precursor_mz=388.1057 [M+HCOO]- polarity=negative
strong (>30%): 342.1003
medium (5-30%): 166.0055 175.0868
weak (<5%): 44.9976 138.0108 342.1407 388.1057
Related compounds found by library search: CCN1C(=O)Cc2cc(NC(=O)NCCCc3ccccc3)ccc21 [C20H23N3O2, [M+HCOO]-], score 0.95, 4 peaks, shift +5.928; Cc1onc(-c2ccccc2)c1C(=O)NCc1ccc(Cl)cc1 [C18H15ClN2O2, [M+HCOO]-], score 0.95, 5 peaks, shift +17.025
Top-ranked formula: C18H18ClN3O2
Which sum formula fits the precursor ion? C19H19ClN3O4-
Assign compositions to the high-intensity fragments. 342.1003 C18H17ClN3O2-; 175.0868 C10H11N2O-
Top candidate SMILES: CN1C(=O)CCc2cc(NC(=O)NCc3ccc(Cl)cc3)ccc21
Instrument: Orbitrap ID-X
CE: NCE 15%
